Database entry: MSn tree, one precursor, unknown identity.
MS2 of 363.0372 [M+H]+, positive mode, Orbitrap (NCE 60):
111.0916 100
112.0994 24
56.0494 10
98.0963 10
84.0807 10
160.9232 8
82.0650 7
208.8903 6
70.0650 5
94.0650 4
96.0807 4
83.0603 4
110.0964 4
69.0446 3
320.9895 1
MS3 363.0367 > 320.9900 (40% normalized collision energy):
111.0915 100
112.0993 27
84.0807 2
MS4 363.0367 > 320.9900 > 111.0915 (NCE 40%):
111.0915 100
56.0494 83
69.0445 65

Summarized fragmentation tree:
C13H20BrN2O3S+ -(C3H6)-> C10H14BrN2O3S+ -(C4H3BrO3S)-> C6H11N2+
{"formula": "C13H19BrN2O3S", "smiles": "CC1CC(N2CCCC2)CN1S(=O)(=O)c1occc1Br"}
